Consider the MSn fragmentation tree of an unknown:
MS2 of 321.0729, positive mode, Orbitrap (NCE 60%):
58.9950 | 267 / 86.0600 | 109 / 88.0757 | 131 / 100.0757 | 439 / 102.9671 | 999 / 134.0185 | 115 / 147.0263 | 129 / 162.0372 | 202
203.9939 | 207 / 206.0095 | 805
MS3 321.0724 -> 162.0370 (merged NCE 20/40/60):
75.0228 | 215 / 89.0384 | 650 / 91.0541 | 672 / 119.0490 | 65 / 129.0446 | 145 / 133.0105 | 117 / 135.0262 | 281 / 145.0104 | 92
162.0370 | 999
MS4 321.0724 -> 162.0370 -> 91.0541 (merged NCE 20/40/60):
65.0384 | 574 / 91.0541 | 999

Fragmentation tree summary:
C15H17N2O2S2+ -(C6H9NO2S)-> C9H8NS+
{"adduct": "[M+H]+", "formula": "C15H16N2O2S2", "smiles": "O=C(CSc1nc(-c2ccccc2)cs1)N1CCOCC1"}
